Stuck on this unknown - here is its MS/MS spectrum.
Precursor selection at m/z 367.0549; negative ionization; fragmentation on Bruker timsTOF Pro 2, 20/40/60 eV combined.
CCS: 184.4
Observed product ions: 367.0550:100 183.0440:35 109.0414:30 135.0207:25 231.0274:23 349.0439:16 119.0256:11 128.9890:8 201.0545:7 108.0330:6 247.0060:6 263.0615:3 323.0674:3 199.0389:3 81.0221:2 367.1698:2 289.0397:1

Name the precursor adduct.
[M-H]-
MolecularFormula:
C14H16N4O4S2
Predicted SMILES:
O=C(Nc1cnccc1O)c1cc(S(=O)(=O)N2CCSCC2)c[nH]1
